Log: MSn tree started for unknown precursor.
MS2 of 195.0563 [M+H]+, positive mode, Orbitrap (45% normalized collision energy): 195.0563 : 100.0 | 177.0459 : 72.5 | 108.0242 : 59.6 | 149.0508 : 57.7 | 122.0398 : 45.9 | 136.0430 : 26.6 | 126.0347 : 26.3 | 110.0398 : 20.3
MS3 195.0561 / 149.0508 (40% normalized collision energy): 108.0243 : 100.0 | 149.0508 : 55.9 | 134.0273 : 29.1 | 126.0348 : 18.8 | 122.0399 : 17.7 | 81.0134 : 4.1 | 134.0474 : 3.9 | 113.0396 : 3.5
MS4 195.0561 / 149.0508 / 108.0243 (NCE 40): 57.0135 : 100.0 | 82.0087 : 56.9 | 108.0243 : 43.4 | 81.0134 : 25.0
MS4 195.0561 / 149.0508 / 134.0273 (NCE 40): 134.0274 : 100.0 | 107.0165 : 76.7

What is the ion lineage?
C9H8FN2O2+, minus CH2O2 gives C8H6FN2+, minus C2H3N gives C6H3FN+
C9H8FN2O2+, minus CH2O2 gives C8H6FN2+, minus CH3 gives C7H3FN2+
What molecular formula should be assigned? C9H7FN2O2. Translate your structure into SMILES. c1(C(=O)O)c(F)ccc2cnn(C)c12. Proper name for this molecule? 6-fluoro-1-methyl-1H-indazole-7-carboxylic acid.
